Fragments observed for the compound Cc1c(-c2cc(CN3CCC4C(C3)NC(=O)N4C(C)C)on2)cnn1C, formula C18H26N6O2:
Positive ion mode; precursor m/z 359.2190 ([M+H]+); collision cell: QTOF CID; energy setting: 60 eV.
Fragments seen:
111.056:100[C5H7N2O+] 139.088:85[C7H11N2O+] 82.066:70[C5H8N+] 96.045:36[C5H6NO+] 84.081:32[C5H10N+] 70.066:31[C4H8N+] 125.072:31[C6H9N2O+] 122.072:30[C6H8N3+] 148.088:25[C8H10N3+] 154.100:22[C7H12N3O+] 111.092:21[C6H11N2+] 80.050:20[C5H6N+] 97.041:19[C4H5N2O+] 94.066:16[C6H8N+] 83.061:14[C4H7N2+] 98.097:12[C6H12N+] 96.082:11[C6H10N+] 153.103:9[C8H13N2O+] 121.076:7[C7H9N2+]
